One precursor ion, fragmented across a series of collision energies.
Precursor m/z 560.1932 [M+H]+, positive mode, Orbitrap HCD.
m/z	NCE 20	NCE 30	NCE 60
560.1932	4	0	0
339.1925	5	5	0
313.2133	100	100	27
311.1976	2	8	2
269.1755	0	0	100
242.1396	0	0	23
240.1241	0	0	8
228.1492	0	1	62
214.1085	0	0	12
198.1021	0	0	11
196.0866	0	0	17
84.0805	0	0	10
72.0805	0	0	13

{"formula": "C26H31Cl2N7O3", "class": "Organoheterocyclic compounds > Diazinanes > Piperazines", "name": "Infigratinib", "smiles": "CCN1CCN(c2ccc(Nc3cc(N(C)C(=O)Nc4c(Cl)c(OC)cc(OC)c4Cl)ncn3)cc2)CC1"}
